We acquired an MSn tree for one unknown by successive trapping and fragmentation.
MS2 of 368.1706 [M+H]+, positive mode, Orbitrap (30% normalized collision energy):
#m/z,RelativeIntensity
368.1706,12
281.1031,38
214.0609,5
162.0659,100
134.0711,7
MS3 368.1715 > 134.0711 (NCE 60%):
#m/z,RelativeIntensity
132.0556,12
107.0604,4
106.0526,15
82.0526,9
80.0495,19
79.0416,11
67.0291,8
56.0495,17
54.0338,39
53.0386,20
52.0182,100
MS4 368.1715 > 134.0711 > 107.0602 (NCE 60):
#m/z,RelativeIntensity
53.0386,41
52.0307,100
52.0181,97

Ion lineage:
C19H22N5O3+ -(C12H14N2O3)-> C7H8N3+ -(CHN)-> C6H7N2+
Formula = C19H21N5O3
Smiles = Nc1nc(C2CC2)ncc1C(=O)Nc1cccc(C(=O)N2CCOCC2)c1
